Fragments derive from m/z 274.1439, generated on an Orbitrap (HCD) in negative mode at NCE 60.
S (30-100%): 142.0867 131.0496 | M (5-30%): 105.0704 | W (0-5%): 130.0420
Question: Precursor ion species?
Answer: [M-H]-
Question: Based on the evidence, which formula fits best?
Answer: C16H21NO3
Question: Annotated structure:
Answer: Cc1ccccc1CC(=O)N1CCC(CC(=O)O)CC1
